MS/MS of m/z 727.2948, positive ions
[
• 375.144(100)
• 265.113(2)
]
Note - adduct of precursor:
[2M+Na]+
Neutral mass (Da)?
352.1535
Write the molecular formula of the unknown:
C19H20N4O3
Which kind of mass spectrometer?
Bruker timsTOF Pro 2
Collision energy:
60 eV
CCS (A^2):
261.4
